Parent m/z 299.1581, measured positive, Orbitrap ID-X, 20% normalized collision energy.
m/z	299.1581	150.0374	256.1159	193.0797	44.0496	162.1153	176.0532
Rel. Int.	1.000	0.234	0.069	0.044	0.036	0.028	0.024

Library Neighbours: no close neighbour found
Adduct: [M+H]+
Neutral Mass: 298.1504
Candidate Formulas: C18H22N2S (+1.5 ppm), C16H24FO2P (+3.5 ppm), C9H23ClN6O3 (-4.0 ppm); 13 CHNOPSFCl formulas within 5 ppm
Formula: C18H22N2S
Class: Piperazines
Smiles: Cc1ccc(Sc2ccccc2N2CCNCC2)c(C)c1
Name: Vortioxetine
